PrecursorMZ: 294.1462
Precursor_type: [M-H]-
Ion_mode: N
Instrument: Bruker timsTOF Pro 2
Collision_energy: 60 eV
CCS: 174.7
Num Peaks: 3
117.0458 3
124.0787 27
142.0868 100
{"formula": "C14H21N3O4", "smiles": "CC(C)c1cc(NC(=O)NC2CCC(C(=O)O)CC2)no1", "name": "4-({[5-(propan-2-yl)-1,2-oxazol-3-yl]carbamoyl}amino)cyclohexane-1-carboxylic acid"}
